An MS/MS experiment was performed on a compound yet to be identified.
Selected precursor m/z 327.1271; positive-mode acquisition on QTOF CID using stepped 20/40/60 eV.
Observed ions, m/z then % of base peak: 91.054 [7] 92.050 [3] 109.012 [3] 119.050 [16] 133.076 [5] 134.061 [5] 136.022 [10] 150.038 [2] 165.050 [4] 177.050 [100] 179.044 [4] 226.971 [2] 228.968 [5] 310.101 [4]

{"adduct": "[M+H]+", "formula": "C17H18N4OS", "smiles": "Cn1cc(CNCc2cccc(C(N)=O)c2)c(-c2cccs2)n1", "name": "3-[({[1-methyl-3-(thiophen-2-yl)-1H-pyrazol-4-yl]methyl}amino)methyl]benzamide"}
